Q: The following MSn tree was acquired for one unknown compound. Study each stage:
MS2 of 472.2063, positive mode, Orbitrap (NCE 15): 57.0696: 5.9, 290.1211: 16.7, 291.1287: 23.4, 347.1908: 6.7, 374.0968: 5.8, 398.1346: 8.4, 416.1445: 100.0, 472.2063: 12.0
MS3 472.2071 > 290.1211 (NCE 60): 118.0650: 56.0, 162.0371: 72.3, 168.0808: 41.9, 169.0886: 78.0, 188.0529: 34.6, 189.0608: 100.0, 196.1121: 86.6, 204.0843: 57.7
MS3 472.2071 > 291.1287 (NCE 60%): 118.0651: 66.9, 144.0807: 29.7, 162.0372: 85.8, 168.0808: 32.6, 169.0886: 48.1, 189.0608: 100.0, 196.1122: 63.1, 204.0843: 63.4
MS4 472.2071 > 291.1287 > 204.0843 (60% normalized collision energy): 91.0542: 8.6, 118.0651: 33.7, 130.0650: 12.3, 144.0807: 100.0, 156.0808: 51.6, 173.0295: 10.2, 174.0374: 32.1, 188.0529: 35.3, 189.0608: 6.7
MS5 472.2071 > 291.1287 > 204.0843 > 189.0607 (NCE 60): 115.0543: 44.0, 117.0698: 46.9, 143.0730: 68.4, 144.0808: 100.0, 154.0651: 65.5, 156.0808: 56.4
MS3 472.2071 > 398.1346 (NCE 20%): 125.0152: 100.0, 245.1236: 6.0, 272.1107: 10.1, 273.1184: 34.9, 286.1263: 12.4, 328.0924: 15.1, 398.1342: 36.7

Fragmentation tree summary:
C27H35ClNO2S+ -(C11H15Cl)-> C16H20NO2S+
C27H35ClNO2S+ -(C11H14Cl)-> C16H21NO2S+
C27H35ClNO2S+ -(C4H10O)-> C23H25ClNOS+
Q: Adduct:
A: [M+H]+
Q: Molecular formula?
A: C27H34ClNO2S
Q: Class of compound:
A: N-alkylindoles
Q: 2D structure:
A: C(C)(C)c1ccc2c(c1)c(SC(C)(C)C)c(CC(C)(C)C(=O)O)n2Cc1ccc(Cl)cc1
